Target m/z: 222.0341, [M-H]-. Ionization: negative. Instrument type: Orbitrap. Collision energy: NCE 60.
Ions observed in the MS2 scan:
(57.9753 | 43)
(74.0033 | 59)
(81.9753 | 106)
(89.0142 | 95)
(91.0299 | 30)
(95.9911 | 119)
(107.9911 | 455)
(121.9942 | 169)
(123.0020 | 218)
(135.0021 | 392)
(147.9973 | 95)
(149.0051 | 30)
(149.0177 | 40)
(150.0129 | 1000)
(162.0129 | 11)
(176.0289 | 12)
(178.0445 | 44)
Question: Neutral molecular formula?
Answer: C9H9N3O2S
Question: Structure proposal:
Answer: CC(Nc1ncnc2sccc12)C(=O)O
